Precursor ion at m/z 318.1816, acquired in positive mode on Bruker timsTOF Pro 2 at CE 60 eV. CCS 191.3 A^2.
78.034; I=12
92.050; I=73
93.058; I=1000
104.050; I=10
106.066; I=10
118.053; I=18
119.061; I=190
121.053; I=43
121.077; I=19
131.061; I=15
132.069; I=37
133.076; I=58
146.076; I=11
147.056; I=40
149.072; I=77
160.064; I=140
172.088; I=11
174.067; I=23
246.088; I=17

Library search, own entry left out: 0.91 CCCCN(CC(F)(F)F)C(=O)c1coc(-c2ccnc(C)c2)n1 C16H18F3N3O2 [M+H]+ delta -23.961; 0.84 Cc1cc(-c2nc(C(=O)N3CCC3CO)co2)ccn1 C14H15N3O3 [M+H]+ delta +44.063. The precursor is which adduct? [M+H]+. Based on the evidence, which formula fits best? C17H23N3O3. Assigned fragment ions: 160.064 C9H8N2O+, 133.076 C8H9N2+, 119.061 C7H7N2+, 93.058 C6H7N+, 92.050 C6H6N+. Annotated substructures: amide, methoxy, pyridine. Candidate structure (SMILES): COC(CNC(=O)c1coc(-c2ccnc(C)c2)n1)CC(C)C.
